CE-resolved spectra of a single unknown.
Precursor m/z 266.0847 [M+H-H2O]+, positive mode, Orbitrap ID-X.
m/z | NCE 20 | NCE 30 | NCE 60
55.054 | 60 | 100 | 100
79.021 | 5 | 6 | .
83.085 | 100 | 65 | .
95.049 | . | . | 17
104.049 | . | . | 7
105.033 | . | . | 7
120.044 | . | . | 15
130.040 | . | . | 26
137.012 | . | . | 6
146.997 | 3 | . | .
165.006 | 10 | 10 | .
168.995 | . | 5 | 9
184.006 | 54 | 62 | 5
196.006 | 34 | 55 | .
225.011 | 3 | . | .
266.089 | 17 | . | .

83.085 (C6H11+) dominates at low energy and 55.054 (C4H7+) at high energy.
FRAGMENTS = 196.006 C8H6NO3S+; 184.006 C7H6NO3S+; 95.049 C6H7O+; 83.085 C6H11+; 55.054 C4H7+
FORMULA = C13H17NO4S
SMILES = CC1CCCCN1S(=O)(=O)c1ccccc1C(=O)O
